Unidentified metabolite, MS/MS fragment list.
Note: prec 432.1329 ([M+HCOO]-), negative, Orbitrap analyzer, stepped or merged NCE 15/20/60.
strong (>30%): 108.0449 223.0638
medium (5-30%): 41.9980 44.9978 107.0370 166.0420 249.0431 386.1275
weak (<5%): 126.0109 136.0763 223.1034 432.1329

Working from [M+HCOO]-: M = 432.1329 - 44.9982 = 387.1347 Da.
Accurate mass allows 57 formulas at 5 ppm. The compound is C20H22ClN3O3 (-0.7 ppm, 11 rings plus double bonds).
Consistent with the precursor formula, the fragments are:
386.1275 C20H21ClN3O3-, loss of formic acid from the adduct (CH2O2)
249.0431 C12H10ClN2O2-, loss of C9H13NO3
223.0638 C11H12ClN2O-, loss of C10H11NO4
136.0763 C8H10NO-, loss of C13H13ClN2O4
108.0449 C6H6NO-, loss of C15H17ClN2O4
41.9980 CNO-, loss of C20H23ClN2O4; cyanate
Product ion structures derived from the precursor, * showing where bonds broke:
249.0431 *C(=O)NCC1CC(=O)N(c2ccc(Cl)cc2)C1
223.0638 *NCC1CC(=O)N(c2ccc(Cl)cc2)C1
136.0763 *Nc1ccccc1OCC
108.0449 *Nc1ccccc1O*
Final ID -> CCOc1ccccc1NC(=O)NCC1CC(=O)N(c2ccc(Cl)cc2)C1 | C20H22ClN3O3
